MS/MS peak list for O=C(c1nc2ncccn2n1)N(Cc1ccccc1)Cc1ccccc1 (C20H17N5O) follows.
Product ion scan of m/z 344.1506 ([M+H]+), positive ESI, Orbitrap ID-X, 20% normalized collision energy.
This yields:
    91.054:999 C7H7+
    164.057:85 C6H6N5O+
    176.057:31 C7H6N5O+
    181.101:236 C14H13+
    252.088:69 C13H10N5O+
    344.150:291 C20H18N5O+
